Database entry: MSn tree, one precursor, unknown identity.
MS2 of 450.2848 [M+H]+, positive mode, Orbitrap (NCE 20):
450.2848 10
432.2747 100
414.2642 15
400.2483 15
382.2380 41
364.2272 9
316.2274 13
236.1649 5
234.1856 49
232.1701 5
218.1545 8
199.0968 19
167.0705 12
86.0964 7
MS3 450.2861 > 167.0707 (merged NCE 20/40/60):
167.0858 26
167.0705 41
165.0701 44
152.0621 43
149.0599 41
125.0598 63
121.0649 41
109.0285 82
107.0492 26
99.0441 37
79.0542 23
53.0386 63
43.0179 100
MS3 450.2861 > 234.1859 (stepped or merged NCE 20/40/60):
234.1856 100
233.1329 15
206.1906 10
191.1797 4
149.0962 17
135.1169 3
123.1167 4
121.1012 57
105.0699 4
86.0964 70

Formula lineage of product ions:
C25H40NO6+ -(C16H29NO3)-> C9H11O3+
C25H40NO6+ -(C10H16O5)-> C15H24NO+
1. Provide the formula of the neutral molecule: C25H39NO6
2. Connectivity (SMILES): COC(=O)C=CC(O)C(O)CCC(C)=CC1C=C(C)C(C)C2C(CC(C)C)NC(=O)C12O
3. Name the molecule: Amiaspochalasin I
